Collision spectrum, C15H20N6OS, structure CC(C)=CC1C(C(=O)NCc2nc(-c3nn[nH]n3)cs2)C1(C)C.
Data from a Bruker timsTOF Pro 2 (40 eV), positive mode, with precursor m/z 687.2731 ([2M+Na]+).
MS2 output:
355.1320 999 C15H20N6NaOS+
327.1261 204
176.1317 24
Collision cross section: 253.2
